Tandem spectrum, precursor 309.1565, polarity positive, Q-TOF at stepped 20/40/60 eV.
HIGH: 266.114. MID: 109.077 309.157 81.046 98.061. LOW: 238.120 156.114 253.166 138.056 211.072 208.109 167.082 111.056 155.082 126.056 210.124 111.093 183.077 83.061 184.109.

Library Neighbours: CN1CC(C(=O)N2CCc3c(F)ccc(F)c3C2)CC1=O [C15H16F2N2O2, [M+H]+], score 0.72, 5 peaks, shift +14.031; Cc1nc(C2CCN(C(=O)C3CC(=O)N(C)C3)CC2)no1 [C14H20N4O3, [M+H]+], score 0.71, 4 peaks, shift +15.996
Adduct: [M+H]+
Neutral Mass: 308.1485
Candidate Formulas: C14H20N4O4 (+2.5 ppm), C14H28O3S2 (+4.0 ppm), C9H21ClN8O2 (+5.3 ppm), C16H27Cl2F (+6.0 ppm), C9H20F4N4O3 (+6.7 ppm); 24 CHNOPSFCl formulas within 10 ppm
Formula: C14H20N4O4
Precursor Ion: C14H21N4O4+
Smiles: CCc1noc(COC2CN(C(=O)C3CC(=O)N(C)C3)C2)n1
